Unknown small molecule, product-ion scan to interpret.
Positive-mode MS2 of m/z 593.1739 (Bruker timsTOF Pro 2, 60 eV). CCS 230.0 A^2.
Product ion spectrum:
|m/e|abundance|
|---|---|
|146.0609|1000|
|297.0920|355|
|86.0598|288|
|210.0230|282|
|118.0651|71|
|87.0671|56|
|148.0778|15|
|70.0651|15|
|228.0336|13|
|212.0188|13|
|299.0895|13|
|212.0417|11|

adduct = [2M+H]+
formula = C13H16N2O4S
groups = lactam; sulfonamide; benzene ring; morpholine
smiles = O=C1NCCc2ccc(S(=O)(=O)N3CCOCC3)cc21
